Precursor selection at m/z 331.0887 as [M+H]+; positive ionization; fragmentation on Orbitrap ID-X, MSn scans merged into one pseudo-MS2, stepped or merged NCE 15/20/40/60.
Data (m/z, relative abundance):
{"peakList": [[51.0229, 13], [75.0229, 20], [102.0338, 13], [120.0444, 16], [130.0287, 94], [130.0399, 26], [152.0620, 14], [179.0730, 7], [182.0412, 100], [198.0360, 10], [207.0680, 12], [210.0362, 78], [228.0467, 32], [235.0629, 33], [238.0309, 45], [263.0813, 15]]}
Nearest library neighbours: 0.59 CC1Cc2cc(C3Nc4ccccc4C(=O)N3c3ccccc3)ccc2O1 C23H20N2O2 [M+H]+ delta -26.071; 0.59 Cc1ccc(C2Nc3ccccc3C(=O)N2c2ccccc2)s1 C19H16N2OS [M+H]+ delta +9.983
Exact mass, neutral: 330.0816
Formulas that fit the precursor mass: C17H12F2N2O3 (-0.5 ppm), C22H15ClO (+0.9 ppm), C12H15F5N2OS (-3.3 ppm); 45 CHNOPSFCl formulas within 5 ppm
Molecular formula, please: C17H12F2N2O3
Structure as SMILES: O=C(CN1C(=O)c2ccccc2C(F)(F)C1=O)Nc1ccccc1
